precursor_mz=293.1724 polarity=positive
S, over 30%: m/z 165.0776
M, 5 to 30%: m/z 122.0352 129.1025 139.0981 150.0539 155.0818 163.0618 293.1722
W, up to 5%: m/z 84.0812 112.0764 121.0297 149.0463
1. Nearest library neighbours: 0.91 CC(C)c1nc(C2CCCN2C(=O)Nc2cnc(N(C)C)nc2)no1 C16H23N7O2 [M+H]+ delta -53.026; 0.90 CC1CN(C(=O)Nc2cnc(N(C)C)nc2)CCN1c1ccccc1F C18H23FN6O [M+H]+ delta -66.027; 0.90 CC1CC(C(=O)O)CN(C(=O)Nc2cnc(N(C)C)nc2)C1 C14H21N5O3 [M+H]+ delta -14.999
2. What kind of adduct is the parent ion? [M+H]+
3. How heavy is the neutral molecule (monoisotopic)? 292.1648
4. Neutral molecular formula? C13H20N6O2
5. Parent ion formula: C13H21N6O2+
6. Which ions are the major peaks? 165.0776 C7H9N4O+, 163.0618 C7H7N4O+, 155.0818 C7H11N2O2+, 139.0981 C6H11N4+, 129.1025 C6H13N2O+, 122.0352 C5H4N3O+, 112.0764 C6H10NO+, 84.0812 C5H10N+
7. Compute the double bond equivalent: 7
8. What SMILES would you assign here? CN(C)c1ncc(NC(=O)N2CCCC(C(N)=O)C2)cn1
9. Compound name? N1-[2-(dimethylamino)pyrimidin-5-yl]piperidine-1,3-dicarboxamide
10. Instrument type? Bruker timsTOF Pro 2
11. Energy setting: stepped 20/40/60 eV
12. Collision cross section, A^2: 170.5
